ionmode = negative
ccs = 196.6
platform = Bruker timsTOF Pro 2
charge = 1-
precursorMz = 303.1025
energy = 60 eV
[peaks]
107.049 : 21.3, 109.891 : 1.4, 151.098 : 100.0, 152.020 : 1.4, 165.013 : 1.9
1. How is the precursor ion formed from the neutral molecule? [M-H]-
2. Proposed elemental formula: C15H17ClN4O
3. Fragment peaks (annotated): 151.098 C7H11N4-, 107.049 C7H7O-
4. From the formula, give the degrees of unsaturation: 9
5. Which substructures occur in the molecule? amide; benzene ring; piperidine; aryl chloride
6. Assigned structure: O=C(Cc1ccc(Cl)cc1)N1CCC(c2nnc[nH]2)CC1
